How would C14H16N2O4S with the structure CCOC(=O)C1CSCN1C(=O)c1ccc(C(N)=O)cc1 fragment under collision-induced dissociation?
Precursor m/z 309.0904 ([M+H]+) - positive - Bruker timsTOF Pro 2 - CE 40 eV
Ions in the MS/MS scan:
strong (>30%): 103.0185 [C7H3O+] 148.0403 [C8H6NO2+]
medium (5-30%): 120.0452 [C7H6NO+]
weak (<5%): 75.0234 [C6H3+] 92.0503 [C6H6N+]
